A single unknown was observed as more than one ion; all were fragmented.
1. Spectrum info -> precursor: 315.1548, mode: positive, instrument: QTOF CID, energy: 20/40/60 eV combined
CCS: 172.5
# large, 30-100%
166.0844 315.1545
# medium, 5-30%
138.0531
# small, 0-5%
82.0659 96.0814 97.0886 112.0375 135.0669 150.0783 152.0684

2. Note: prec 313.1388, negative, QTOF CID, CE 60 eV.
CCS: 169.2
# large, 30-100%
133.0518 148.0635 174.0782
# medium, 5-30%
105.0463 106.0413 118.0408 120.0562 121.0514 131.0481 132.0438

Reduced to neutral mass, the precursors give 314.1475 from 315.1548 as [M+H]+, 314.1461 from 313.1388 as [M-H]-.
FORMULA: C13H17F3N6
FRAGMENTS: from the [M-H]- precursor, 174.0782 C8H8N5-; 148.0635 C6H6N5-; 133.0518 C6H5N4-; 132.0438 C6H4N4-; 118.0408 C6H4N3-
SMILES: Cc1nnc2ccc(NC3CCC(C(F)(F)F)N(C)C3)nn12
